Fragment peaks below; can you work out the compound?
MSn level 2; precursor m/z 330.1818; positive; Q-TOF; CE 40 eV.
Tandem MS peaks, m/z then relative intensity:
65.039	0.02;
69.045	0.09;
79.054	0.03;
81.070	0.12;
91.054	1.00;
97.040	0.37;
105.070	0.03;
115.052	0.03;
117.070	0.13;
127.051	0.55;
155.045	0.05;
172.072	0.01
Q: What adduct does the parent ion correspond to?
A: [M+H]+
Q: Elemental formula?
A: C18H23N3O3
Q: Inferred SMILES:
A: Cc1noc(COCC(=O)NC2CCC(c3ccccc3)CC2)n1
